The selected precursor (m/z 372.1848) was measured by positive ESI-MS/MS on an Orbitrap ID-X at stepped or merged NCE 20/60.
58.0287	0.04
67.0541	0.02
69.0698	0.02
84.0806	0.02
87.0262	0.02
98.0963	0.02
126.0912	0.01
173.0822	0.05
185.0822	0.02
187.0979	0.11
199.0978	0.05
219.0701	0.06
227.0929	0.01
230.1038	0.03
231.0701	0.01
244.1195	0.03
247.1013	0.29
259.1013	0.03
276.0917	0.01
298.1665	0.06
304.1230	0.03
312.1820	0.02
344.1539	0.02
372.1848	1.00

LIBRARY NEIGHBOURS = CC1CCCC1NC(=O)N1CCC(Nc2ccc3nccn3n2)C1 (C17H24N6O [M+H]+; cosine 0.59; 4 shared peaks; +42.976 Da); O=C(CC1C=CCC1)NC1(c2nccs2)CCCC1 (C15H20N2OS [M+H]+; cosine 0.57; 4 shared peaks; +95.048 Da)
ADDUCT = [M+H]+
FORMULA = C19H25N5OS
FRAGMENTS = 298.1665 C16H20N5O+, 247.1013 C12H15N4S+, 230.1038 C11H12N5O+, 219.0701 C10H11N4S+, 199.0978 C11H11N4+, 187.0979 C10H11N4+, 173.0822 C9H9N4+, 58.0287 C2H4NO+
SMILES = O=C(Cn1ccnc1-c1ccnc(N2CCSCC2)c1)NC1CCCC1
